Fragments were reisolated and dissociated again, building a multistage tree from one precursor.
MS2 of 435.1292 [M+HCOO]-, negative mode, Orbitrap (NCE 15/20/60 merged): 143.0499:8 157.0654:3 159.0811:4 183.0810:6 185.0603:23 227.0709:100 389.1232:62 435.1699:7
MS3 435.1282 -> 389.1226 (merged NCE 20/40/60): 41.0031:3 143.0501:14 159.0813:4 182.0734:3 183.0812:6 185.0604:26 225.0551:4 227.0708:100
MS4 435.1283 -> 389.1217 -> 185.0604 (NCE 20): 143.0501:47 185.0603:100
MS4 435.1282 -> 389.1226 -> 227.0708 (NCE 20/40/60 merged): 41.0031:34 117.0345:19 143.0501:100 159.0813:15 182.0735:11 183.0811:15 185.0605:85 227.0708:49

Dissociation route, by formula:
C21H23O10- -(CH2O2)-> C20H21O8- -(C6H10O5)-> C14H11O3-
FORMULA	C20H22O8
CLASS	Stilbenes / Stilbene glycosides
SMILES	C1(O)C(CO)OC(Oc2cc(O)cc(C=Cc3ccc(O)cc3)c2)C(O)C1O
NAME	Resveratrol 3-Glucoside
REPORTED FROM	Vitis vinifera, Picea sitchensis, Picea obovata, Picea koraiensis, among others
